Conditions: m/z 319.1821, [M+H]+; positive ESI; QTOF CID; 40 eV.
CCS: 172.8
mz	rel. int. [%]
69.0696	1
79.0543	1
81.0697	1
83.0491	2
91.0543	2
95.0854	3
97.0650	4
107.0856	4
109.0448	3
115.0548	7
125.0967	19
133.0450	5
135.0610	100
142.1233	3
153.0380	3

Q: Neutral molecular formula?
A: C18H23FN2O2
Q: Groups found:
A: urea; benzene ring; aryl fluoride
Q: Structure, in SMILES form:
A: CC1(C)C(NC(=O)NC2CCc3cc(F)ccc32)C2CCOC21
Q: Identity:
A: 3-{7,7-dimethyl-2-oxabicyclo[3.2.0]heptan-6-yl}-1-(5-fluoro-2,3-dihydro-1H-inden-1-yl)urea
